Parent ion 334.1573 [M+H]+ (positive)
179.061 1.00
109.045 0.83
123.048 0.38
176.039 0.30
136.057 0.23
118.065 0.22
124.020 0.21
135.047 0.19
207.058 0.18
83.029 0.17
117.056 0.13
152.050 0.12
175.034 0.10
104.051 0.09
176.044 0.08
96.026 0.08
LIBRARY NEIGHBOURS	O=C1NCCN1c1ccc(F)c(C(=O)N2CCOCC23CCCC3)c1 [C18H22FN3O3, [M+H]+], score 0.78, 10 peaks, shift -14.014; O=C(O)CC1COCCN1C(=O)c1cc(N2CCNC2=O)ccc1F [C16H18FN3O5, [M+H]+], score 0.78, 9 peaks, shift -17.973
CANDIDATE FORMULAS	C14H21F2N3O4 (0.0 ppm), C17H20FN3O3 (+3.5 ppm), C11H21FN7O2P (+6.6 ppm); 47 CHNOPSFCl formulas within 10 ppm
FORMULA	C17H20FN3O3
GROUPS	amide; urea; benzene ring; piperidine; aryl fluoride
SMILES	C1(=O)NCCN1c1ccc(F)c(C(=O)N2CCC3OCCC3C2)c1
INSTRUMENT	Bruker timsTOF Pro 2
COLLISION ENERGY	60 eV
CCS	174.5
